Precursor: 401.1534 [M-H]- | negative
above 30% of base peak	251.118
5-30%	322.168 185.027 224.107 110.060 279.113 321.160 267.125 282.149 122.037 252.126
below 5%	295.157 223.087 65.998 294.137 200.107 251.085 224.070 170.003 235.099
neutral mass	402.1613
formula	C21H26N2O4S
fragments	251.085 C12H15N2O2S-; 200.107 C13H14NO-; 185.027 C8H9O3S-; 110.060 C6H8NO-
smiles	COc1ccc(S(=O)(=O)Nc2ccc3c(c2)CCCN3C(=O)C(C)C)cc1C
instrument	Orbitrap ID-X
collision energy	NCE 60
